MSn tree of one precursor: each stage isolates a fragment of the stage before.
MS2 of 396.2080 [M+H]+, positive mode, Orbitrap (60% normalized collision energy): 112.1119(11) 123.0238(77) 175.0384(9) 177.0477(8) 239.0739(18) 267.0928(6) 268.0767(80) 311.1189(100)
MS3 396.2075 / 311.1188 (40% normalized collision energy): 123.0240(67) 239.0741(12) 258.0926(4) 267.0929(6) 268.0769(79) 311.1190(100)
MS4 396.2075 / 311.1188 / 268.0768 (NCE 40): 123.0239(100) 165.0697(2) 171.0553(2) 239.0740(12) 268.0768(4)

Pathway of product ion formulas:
C23H27FN3O2+, minus C5H11N gives C18H16FN2O2+, minus C2H5N gives C16H11FNO2+
formula: C23H26FN3O2
smiles: c1(C(=O)NCCN2CCCCC2)ccc2c(c1)N(C(=O)c1ccc(F)cc1)CC2
